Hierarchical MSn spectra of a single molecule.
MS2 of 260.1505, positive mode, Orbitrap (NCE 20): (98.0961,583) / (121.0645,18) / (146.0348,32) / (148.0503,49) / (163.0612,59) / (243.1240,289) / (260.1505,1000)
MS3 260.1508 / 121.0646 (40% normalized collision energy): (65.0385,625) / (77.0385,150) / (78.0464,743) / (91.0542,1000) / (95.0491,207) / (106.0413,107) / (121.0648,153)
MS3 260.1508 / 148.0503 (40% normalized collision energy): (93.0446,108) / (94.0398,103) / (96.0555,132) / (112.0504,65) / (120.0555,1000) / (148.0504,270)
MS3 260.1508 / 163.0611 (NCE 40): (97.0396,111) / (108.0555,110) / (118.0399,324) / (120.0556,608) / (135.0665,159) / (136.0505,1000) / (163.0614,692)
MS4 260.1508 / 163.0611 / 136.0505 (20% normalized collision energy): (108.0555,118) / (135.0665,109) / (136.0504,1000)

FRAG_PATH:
C13H18N5O+, minus C6H12N2 gives C7H6N3O+
C13H18N5O+, minus C6H11N gives C7H7N4O+, minus CHN gives C6H6N3O+
Adduct: [M+H]+. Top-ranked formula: C13H17N5O. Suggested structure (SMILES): CC1NCCCC1NC(=O)c1cnc2nccn2c1.
